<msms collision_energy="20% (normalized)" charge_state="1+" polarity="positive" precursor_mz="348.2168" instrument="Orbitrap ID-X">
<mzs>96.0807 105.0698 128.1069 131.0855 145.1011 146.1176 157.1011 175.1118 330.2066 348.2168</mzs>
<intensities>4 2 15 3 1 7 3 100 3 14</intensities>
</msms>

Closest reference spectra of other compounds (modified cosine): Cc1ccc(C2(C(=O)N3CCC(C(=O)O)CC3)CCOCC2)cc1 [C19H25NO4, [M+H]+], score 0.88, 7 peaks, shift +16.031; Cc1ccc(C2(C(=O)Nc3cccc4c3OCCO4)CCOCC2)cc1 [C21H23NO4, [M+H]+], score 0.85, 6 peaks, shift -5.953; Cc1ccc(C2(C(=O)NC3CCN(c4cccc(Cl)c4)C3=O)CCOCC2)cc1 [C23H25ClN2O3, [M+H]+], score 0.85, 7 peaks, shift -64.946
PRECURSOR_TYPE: [M+H]+
Formula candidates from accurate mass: C18H31F2NOS (+0.2 ppm), C20H29NO4 (-0.4 ppm), C10H27F2N7O4 (+0.8 ppm), C14H30N5O3P (+2.6 ppm), C21H30FNS (+3.5 ppm); 13 CHNOPSFCl formulas within 5 ppm
What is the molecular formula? C20H29NO4
Which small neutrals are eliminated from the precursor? H2O (water) to 330.2066
Putative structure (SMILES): COCC1(O)CCN(C(=O)C2(c3ccc(C)cc3)CCOCC2)CC1
